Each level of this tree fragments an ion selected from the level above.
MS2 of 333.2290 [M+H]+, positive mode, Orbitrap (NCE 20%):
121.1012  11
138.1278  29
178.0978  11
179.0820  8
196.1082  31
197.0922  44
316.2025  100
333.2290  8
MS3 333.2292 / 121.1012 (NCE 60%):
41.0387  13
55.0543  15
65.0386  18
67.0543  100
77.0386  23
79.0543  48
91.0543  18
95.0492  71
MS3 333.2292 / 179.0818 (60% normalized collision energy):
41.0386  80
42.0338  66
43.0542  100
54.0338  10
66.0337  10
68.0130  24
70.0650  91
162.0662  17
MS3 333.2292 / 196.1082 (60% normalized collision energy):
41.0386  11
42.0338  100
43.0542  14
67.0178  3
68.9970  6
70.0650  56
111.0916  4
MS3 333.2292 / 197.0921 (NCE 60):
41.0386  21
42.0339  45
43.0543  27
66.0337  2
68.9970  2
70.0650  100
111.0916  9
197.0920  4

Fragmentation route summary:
C18H29N4O2+, minus C9H16N4O2 gives C9H13+
C18H29N4O2+, minus C9H18N2 gives C9H11N2O2+
C18H29N4O2+, minus C9H15N gives C9H14N3O2+
1. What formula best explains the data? C18H28N4O2
2. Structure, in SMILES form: Cc1nc(C(C)C)[nH]c(=O)c1C(=O)NC1C2CCCC1CC(N)C2
